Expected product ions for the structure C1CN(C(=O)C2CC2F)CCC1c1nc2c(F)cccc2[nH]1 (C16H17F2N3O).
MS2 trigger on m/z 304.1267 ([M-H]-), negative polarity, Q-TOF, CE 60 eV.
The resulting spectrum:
large: 161.052 [C9H6FN2-]. medium: 218.111 / 174.060 [C10H7FN2-] / 135.037 [C7H4FN2-] / 148.045 / 175.068 [C10H8FN2-] / 216.093 [C12H11FN3-] / 188.063 [C10H7FN3-].
CCS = 173.8
